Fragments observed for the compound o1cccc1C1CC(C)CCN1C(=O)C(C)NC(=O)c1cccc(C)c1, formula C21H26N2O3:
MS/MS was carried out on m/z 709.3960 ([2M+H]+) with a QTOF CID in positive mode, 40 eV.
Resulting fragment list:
166.123 100 C10H16NO+
355.201 27 C21H27N2O3+
190.087 14 C11H12NO2+
149.097 10 C10H13O+
162.092 8 C10H12NO+
